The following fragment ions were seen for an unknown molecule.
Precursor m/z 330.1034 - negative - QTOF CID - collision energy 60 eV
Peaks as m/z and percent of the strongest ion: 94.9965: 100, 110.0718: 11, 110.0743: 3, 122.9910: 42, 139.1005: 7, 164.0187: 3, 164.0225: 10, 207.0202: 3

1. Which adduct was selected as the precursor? [M-H]-
2. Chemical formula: C15H17N5O2S
3. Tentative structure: Cc1nc(-c2cc(C(=O)NCc3nnc(C(C)C)[nH]3)co2)cs1
